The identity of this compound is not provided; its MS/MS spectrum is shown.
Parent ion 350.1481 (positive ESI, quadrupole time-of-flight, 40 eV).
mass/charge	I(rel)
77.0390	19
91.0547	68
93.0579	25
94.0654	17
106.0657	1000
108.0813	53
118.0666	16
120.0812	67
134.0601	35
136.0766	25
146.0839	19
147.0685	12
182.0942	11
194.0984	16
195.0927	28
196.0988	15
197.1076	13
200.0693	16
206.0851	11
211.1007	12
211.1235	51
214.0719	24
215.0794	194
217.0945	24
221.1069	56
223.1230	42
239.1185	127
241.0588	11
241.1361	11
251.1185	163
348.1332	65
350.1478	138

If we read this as [M+H]+, the neutral should be 350.1481 - 1.0073 = 349.1408 Da.
formula_candidates=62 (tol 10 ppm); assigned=C18H18F3N3O; error=+1.8 ppm; rdbe=10
MS2 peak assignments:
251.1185 C16H15N2O+, loss of C2H4F3N
239.1185 C15H15N2O+, loss of C3H4F3N
223.1230 C15H15N2+, loss of C3H4F3NO
221.1069 C15H13N2+, loss of C3H6F3NO
215.0794 C10H10F3N2+, loss of C8H9NO
211.1235 C14H15N2+, loss of C4H4F3NO
120.0812 C8H10N+, loss of C10H9F3N2O
108.0813 C7H10N+, loss of C11H9F3N2O
91.0547 C7H7+, loss of C11H12F3N3O; benzyl/tropylium
Fragment-to-structure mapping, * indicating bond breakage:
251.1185 *Cc1cccc(NC(=O)CCc2ccncc2)c1C*
215.0794 *Nc1cccc2c1CN(CC(F)(F)F)C2
120.0812 *c1cccc2c1CN(*)C2
108.0813 *CCc1ccncc1
This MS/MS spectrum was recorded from O=C(CCc1ccncc1)Nc1cccc2c1CN(CC(F)(F)F)C2, which has the formula C18H18F3N3O.
